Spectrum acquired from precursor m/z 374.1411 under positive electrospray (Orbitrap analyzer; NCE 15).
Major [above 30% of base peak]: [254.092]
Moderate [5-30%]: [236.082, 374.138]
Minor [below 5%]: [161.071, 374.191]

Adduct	[M+H]+
Neutral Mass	373.1339
Formula	C21H16FN5O
Precursor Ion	C21H17FN5O+
Fragments	236.082 C14H10N3O+
Name	N'-(3-fluorobenzylidene)-7-methyl-5-phenylpyrazolo[1,5-a]pyrimidine-3-carbohydrazide
Smiles	Cc1cc(-c2ccccc2)nc2c(C(=O)NN=Cc3cccc(F)c3)cnn12
